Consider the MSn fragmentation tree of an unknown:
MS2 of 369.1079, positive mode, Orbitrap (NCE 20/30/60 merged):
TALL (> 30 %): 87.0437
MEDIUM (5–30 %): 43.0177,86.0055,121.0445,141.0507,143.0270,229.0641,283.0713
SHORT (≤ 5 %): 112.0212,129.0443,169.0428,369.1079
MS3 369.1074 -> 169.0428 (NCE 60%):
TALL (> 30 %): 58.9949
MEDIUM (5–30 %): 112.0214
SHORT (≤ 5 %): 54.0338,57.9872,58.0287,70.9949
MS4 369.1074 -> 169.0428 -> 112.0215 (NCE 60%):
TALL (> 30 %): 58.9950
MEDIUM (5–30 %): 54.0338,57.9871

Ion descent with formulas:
C17H19F2N2O3S+ -(C10H10F2O2)-> C7H9N2OS+ -(C2H3NO)-> C5H6NS+
Q: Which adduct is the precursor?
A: [M+H]+
Q: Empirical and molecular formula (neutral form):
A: C17H18F2N2O3S
Q: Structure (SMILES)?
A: CC(c1cc(F)ccc1F)N(C)C(=O)c1cnc(C2(C)OCCO2)s1
